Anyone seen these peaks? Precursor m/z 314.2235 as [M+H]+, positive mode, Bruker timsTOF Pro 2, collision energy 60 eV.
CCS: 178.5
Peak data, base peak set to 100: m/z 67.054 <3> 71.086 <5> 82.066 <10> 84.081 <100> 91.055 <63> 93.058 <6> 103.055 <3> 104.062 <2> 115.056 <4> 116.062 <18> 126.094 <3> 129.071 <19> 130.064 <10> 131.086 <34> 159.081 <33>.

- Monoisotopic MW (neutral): 313.2154
- Which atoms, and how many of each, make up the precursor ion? C19H28N3O+
- Assign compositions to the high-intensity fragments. 131.086 C10H11+, 130.064 C9H8N+, 129.071 C10H9+, 116.062 C9H8+, 93.058 C6H7N+, 91.055 C7H7+, 84.081 C5H10N+, 82.066 C5H8N+
- Which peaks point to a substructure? 91.055 = benzyl/tropylium, 84.081 = tetrahydropyridinium (piperidine type)
- Which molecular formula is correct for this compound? C19H27N3O
- Double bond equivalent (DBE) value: 8
- Structure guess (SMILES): C(#N)Cc1ccc(NC2CCN(C(=O)CC(C)(C)C)CC2)cc1
